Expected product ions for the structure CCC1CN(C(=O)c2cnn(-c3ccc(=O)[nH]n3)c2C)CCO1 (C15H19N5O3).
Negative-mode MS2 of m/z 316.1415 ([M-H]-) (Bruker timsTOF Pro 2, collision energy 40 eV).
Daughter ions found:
- strong (over 30%): 119.0616 147.0568 222.1251 316.1433
- medium (5 to 30%): 117.0459 145.0405 191.0463 260.1395
